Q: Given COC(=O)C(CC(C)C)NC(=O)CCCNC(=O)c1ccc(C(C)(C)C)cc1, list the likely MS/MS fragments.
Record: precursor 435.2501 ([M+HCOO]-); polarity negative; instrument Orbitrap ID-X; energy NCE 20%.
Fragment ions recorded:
# TALL (over 30%)
44.998,357.216
# MEDIUM (5 to 30%)
313.226,389.243
# SHORT (up to 5%)
228.139
